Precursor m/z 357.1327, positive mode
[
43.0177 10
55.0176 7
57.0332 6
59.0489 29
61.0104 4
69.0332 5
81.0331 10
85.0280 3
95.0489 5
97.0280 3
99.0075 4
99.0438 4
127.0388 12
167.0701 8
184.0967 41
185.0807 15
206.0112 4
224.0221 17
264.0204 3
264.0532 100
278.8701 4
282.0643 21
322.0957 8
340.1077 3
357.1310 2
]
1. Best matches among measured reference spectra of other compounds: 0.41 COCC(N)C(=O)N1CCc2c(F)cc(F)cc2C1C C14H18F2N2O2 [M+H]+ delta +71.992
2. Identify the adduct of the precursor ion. [M+NH4]+
3. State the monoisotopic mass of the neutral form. 339.0988
4. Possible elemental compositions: C12H21NO8S (+0.3 ppm), C14H18N3O5P (+1.4 ppm), C13H14FN5O5 (+2.9 ppm), C16H14ClN7 (-3.1 ppm); 36 CHNOPSFCl formulas within 5 ppm
5. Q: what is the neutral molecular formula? C12H21NO8S
6. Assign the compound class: Organoheterocyclic compounds > Dioxolopyrans
7. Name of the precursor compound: topiramate
8. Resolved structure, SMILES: C12(COS(N)(=O)=O)OCC3OC(C)(C)OC3C1OC(C)(C)O2
9. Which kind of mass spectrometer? Orbitrap ID-X
10. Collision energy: NCE 15/20/60 merged
